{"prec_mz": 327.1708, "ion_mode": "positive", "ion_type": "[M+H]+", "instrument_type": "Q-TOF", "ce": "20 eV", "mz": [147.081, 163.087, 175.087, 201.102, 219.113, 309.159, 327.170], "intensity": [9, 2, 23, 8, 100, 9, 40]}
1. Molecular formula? C19H22N2O3
2. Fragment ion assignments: 219.113 C12H15N2O2+, 175.087 C10H11N2O+, 147.081 C10H11O+
3. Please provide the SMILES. CCn1c(=O)n(CC(O)COc2cccc(C)c2)c2ccccc21
